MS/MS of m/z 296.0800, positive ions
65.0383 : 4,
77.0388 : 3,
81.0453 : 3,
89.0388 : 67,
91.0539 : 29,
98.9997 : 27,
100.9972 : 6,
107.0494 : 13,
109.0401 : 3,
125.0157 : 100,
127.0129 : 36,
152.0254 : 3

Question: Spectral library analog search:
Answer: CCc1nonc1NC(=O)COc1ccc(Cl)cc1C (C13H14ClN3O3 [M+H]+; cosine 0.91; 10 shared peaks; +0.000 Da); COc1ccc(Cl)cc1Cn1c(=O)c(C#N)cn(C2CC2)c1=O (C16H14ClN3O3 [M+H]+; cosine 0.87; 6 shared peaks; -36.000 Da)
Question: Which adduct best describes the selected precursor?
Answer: [M+H]+
Question: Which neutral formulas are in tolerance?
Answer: C6H13F4N5O2S (+0.4 ppm), C12H6FN9 (-1.0 ppm), C13H14ClN3O3 (+1.2 ppm), C11H18FNO3S2 (+5.1 ppm), C9H18N3O4PS (-9.6 ppm); 42 CHNOPSFCl formulas within 10 ppm
Question: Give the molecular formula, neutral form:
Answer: C13H14ClN3O3
Question: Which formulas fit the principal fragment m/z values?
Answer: 125.0157 C7H6Cl+; 91.0539 C7H7+; 89.0388 C7H5+
Question: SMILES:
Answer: CCc1nonc1NC(=O)COc1ccc(Cl)c(C)c1
Question: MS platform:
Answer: Bruker timsTOF Pro 2
Question: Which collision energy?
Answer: 60 eV
Question: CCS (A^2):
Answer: 167.4
